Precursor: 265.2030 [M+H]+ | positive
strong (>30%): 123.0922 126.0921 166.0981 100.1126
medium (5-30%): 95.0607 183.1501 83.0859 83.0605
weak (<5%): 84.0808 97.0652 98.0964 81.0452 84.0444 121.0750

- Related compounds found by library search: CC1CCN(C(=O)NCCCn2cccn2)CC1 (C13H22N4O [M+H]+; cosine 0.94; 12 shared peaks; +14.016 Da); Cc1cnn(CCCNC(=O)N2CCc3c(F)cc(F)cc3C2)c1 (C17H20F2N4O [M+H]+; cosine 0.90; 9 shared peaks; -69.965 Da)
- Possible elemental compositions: C11H25FN4O2 (-1.6 ppm), C14H24N4O (+2.7 ppm), C13H28O5 (+7.8 ppm), C7H21FN10 (+8.5 ppm); 6 CHNOPSFCl formulas within 10 ppm
- Determine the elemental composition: C14H24N4O
- Exercise: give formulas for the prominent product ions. 166.0981 C8H12N3O+, 126.0921 C7H12NO+, 123.0922 C7H11N2+, 100.1126 C6H14N+, 95.0607 C5H7N2+
- Proposed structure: Cc1cnn(CCCNC(=O)N2CCC(C)(C)C2)c1
- MS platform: Bruker timsTOF Pro 2
- Collision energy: 40 eV
- CCS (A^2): 166.7
